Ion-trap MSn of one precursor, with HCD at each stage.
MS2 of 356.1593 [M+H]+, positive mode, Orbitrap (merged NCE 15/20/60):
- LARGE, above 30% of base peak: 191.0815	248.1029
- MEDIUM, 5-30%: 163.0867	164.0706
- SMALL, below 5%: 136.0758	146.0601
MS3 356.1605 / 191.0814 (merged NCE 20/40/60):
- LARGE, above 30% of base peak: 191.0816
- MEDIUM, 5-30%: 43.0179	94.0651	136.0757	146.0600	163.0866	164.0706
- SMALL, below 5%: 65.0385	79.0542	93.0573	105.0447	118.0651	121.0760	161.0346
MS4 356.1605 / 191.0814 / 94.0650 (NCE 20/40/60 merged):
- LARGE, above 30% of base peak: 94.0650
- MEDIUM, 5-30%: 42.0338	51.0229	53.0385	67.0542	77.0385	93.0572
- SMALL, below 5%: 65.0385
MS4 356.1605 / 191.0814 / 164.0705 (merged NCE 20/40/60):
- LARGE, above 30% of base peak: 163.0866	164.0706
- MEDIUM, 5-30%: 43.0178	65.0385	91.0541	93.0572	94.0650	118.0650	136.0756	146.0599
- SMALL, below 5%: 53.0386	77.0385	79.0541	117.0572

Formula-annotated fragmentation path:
C19H22N3O4+, minus C9H11NO2 gives C10H11N2O2+, minus C4H3NO2 gives C6H8N+
C19H22N3O4+, minus C9H11NO2 gives C10H11N2O2+, minus CHN gives C9H10NO2+
- Which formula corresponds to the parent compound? C19H21N3O4
- Putative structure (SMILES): COc1ccc(C2=C(C(C)=O)C(C)Nc3c2c(=O)n(C)c(=O)n3C)cc1
